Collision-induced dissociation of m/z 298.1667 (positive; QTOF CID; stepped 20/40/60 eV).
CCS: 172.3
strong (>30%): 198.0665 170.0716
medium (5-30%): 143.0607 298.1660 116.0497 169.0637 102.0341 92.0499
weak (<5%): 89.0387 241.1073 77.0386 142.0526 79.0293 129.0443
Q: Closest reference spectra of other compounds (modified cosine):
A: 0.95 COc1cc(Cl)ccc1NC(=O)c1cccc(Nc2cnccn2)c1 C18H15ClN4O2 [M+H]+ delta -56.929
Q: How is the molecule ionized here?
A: [M+H]+
Q: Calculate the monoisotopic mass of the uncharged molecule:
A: 297.1590
Q: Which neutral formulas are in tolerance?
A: C8H21ClFN9 (+0.6 ppm), C16H19N5O (+1.6 ppm), C10H21F2N5O3 (-6.1 ppm), C11H25FN3O3P (-7.9 ppm); 19 CHNOPSFCl formulas within 10 ppm
Q: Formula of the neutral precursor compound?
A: C16H19N5O
Q: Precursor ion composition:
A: C16H20N5O+
Q: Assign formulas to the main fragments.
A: 198.0665 C11H8N3O+, 170.0716 C10H8N3+, 169.0637 C12H9O+, 143.0607 C9H7N2+, 116.0497 C8H6N+
Q: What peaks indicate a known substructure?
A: 77.0386 = phenyl
Q: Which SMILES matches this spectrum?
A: c1ccc(Nc2cnccn2)cc1C(=O)N1CCNCC1C
